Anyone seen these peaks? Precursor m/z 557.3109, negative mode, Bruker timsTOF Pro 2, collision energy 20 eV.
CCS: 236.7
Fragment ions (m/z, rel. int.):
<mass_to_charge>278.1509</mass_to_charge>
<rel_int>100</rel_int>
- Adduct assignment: [2M-H]-
- MolecularFormula: C14H21N3O3
- Fragment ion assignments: 278.1509 C14H20N3O3-
